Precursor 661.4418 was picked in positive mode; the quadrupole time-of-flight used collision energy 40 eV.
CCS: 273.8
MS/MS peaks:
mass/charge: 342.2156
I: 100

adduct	[2M+Na]+
formula	C18H29N3O2
